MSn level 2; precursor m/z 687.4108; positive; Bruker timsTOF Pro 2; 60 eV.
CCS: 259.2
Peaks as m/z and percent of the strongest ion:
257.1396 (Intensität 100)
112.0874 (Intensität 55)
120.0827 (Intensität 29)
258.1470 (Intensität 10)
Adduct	[2M+H]+
Formula	C18H25N5O2
Smiles	CCn1cc(NC(=O)NCc2ccc(CN3CCOCC3)cc2)cn1
